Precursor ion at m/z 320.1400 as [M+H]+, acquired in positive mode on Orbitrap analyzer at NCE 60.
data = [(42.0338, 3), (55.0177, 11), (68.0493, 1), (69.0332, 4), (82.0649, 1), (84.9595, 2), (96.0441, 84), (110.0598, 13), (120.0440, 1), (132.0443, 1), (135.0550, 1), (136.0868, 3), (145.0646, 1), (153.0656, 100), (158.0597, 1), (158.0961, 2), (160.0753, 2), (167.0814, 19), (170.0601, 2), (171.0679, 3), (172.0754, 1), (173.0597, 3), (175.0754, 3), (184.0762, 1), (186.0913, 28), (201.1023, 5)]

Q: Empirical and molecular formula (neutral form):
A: C16H18FN3O3
Q: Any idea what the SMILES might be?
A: Cc1ccc(NC(=O)CCc2c(C)[nH]c(=O)n(C)c2=O)cc1F
